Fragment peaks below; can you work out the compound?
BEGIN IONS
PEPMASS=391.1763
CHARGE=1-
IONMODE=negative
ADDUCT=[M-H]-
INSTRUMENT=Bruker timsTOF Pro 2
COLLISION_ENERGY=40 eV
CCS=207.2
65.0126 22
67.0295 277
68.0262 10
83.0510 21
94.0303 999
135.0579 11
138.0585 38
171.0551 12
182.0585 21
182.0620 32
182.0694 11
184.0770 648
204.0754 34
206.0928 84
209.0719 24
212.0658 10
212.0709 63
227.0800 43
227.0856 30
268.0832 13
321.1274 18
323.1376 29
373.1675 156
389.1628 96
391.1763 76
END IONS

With [M-H]- as the ion type, we get M = 391.1763 + 1.0073 = 392.1836.
formula_candidates=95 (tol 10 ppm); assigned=C22H24N4O3; error=-3.2 ppm; rdbe=13
Annotated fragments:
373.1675 C22H21N4O2-, loss of water (H2O)
212.0709 C13H10NO2-, loss of C9H13N3O
206.0928 C10H12N3O2-, loss of C12H11NO
184.0770 C12H10NO-, loss of C10H13N3O2
182.0620 C12H8NO-, loss of C10H15N3O2
94.0303 C5H4NO-, loss of C17H19N3O2
67.0295 C3H3N2-, loss of C19H20N2O3
Cleavage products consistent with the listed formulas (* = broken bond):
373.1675 *C1CC(Cn2cccn2)CC1NC(=O)c1ccc(C)c(Oc2ccncc2)c1
212.0709 *C(=O)c1ccc(C)c(Oc2ccncc2)c1
206.0928 *C(=O)NC1CC(Cn2cccn2)CC1O
184.0770 *c1ccc(C)c(Oc2ccncc2)c1
Verdict: Cc1ccc(C(=O)NC2CC(Cn3cccn3)CC2O)cc1Oc1ccncc1 (formula C22H24N4O3).
